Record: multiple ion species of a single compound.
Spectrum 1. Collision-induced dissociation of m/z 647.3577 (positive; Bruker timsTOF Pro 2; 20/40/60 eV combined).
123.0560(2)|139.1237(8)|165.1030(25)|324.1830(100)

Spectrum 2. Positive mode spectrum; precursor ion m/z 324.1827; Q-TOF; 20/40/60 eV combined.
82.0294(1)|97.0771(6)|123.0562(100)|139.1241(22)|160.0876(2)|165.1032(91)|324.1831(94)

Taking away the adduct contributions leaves 323.1752 from 647.3577 as [2M+H]+, 323.1754 from 324.1827 as [M+H]+.
Formula	C18H21N5O
Fragments	from the [M+H]+ precursor, 165.1032 C9H13N2O+, 139.1241 C8H15N2+, 123.0562 C6H7N2O+, 97.0771 C5H9N2+
Smiles	N(C(=O)c1c(C)nn(CCC)c1C)c1cccc(-c2ccn[nH]2)c1
Name	3,5-dimethyl-1-propyl-N-[3-(1H-pyrazol-5-yl)phenyl]-1H-pyrazole-4-carboxamide
